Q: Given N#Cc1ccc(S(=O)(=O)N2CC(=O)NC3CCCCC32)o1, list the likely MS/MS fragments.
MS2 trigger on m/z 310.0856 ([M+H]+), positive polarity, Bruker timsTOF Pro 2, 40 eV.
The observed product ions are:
79.055:31 = C6H7+,81.071:100 = C6H9+,98.097:58 = C6H12N+,110.097:50 = C7H12N+,111.056:34 = C5H7N2O+,153.103:40 = C8H13N2O+,155.976:51 = C5H2NO3S+,185.003:16 = C6H5N2O3S+
